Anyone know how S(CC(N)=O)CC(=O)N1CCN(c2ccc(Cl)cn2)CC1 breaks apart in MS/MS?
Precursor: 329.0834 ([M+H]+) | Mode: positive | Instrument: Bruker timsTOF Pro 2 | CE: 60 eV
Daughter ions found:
  181.053 (0.50) [C9H10ClN2+]
  180.033 (0.29) [C8H7ClN3+]
  155.037 (1.00) [C7H8ClN2+]
  153.022 (0.63) [C7H6ClN2+]
  141.022 (0.40) [C6H6ClN2+]
  129.022 (0.32) [C5H6ClN2+]
  111.995 (0.79) [C5H3ClN+]
